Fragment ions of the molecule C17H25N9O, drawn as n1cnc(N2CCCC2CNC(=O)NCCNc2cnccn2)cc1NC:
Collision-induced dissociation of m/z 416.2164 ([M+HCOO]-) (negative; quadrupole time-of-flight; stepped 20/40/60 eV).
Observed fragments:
strong (>30%): 370.211 137.084
medium (5-30%): 416.216 232.120 163.062
weak (<5%): 206.141 108.057
CCS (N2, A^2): 203.3
